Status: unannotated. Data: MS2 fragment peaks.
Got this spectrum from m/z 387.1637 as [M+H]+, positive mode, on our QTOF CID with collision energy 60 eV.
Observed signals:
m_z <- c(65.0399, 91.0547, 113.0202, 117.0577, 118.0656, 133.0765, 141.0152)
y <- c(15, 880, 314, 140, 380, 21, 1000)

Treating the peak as [M+H]+ leaves a neutral of 387.1637 - 1.0073 = 386.1564 Da.
Mass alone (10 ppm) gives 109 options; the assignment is C20H20F2N4O2, error +2.6 ppm, RDBE 12.
With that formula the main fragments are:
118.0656 C8H8N+, loss of C12H13F2N3O2
113.0202 C6H3F2+, loss of C14H18N4O2
91.0547 C7H7+, loss of C13H14F2N4O2; benzyl/tropylium
Compound: N-{[5-(2,4-difluorophenyl)-1,2,4-oxadiazol-3-yl]methyl}-2-[(morpholin-4-yl)methyl]aniline. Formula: C20H20F2N4O2. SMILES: c1ccc(CN2CCOCC2)c(NCc2noc(-c3ccc(F)cc3F)n2)c1.
